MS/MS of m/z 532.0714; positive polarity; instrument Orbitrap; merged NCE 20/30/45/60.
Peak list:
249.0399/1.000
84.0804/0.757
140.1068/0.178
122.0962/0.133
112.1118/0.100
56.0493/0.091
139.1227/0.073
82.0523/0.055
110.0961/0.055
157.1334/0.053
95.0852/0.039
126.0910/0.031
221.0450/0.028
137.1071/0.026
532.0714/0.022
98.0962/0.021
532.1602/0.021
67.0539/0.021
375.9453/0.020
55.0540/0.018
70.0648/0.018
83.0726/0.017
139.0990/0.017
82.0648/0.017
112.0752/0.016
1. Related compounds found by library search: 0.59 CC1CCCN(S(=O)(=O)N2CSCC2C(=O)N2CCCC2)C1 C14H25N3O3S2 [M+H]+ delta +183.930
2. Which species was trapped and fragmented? [M+H]+
3. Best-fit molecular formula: C21H21F3IN3O2
4. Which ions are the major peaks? 249.0399 C13H6F3NO+, 140.1068 C8H14NO+, 84.0804 C5H10N+
5. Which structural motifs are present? amide; alcohol; secondary amine; aniline nitrogen; benzene ring; piperidine; aryl fluoride
6. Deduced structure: O=C(c1ccc(F)c(F)c1Nc1ccc(I)cc1F)N1CC(O)(C2CCCCN2)C1
7. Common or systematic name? Cobimetinib
